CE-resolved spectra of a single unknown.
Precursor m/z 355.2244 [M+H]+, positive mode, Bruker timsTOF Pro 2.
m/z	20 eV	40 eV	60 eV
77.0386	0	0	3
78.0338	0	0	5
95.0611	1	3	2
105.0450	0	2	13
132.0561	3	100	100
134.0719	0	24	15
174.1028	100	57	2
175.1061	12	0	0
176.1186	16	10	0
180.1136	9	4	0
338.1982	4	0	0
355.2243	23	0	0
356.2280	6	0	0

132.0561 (C7H6N3+) becomes the base peak at high energy, while 174.1028 (C10H12N3+) holds that role at low energy.
fragments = 176.1186 C10H14N3+, 174.1028 C10H12N3+, 134.0719 C7H8N3+, 132.0561 C7H6N3+, 105.0450 C6H5N2+
formula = C19H26N6O
smiles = CC(C)n1ncc2cc(CNC3CCCOC3c3cnn(C)c3)cnc21
